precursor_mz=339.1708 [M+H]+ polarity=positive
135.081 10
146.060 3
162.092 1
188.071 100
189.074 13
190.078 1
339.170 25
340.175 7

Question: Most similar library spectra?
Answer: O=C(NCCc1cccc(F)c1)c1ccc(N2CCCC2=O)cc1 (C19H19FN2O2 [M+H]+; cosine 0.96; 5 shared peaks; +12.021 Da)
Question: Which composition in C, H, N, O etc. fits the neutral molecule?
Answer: C20H22N2O3
Question: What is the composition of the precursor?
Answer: C20H23N2O3+
Question: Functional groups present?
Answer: amide, methoxy, benzene ring
Question: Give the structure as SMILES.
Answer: COc1ccc(CCNC(=O)c2ccc3c(c2)CCN3C(C)=O)cc1
Question: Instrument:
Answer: Bruker timsTOF Pro 2
Question: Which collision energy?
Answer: 20 eV
Question: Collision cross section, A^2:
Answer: 185.2
